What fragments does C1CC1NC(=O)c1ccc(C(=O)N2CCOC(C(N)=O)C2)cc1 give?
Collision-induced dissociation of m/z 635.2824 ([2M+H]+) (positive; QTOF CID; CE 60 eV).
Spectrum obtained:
strong (>30%): 188.071 [C11H10NO2+] 261.087 [C13H13N2O4+]
medium (5-30%): 160.077 [C10H10NO+]
Collision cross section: 239.9
